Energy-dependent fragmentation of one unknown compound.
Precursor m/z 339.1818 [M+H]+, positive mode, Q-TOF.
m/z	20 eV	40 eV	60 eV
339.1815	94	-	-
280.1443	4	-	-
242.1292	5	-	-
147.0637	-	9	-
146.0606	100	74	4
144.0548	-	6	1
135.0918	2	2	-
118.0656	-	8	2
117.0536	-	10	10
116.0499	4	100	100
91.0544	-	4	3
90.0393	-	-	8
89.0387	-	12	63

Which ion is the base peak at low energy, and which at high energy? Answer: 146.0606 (C9H8NO+) and 116.0499 (C8H6N+), respectively.
FRAGMENTS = 146.0606 C9H8NO+; 116.0499 C8H6N+; 89.0387 C7H5+
FORMULA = C19H22N4O2
SMILES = COc1cc(C#N)ccc1Cn1nc(C)c(C2CCCC(=O)N2)c1C
